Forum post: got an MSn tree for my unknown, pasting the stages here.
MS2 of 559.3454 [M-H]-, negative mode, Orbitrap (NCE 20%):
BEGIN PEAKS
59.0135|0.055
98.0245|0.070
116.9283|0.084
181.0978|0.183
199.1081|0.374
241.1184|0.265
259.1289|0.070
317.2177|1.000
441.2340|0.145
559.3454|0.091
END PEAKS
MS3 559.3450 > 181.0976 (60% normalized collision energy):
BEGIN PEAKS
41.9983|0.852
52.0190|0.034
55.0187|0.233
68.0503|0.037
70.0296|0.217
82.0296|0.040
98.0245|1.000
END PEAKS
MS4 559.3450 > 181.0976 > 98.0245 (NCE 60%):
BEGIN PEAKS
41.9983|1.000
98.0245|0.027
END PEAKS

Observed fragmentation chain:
C25H47N6O8- -(C16H34N4O6)-> C9H13N2O2- -(C5H9N)-> C4H4NO2-
{"formula": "C25H48N6O8", "smiles": "CC(=O)N(O)CCCCCNC(=O)CCC(=O)N(O)CCCCCNC(=O)CCC(=O)N(O)CCCCCN", "name": "deferoxamine", "main_genus": "Streptomyces"}
